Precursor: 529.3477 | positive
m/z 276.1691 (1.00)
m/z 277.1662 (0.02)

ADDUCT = [2M+Na]+
NEUTRAL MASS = 253.1790
FORMULA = C13H23N3O2
PRECURSOR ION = C26H46N6NaO4+
FRAGMENTS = 276.1691 C13H23N3NaO2+
RDBE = 4
INSTRUMENT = Bruker timsTOF Pro 2
COLLISION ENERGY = 40 eV
CCS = 231.2
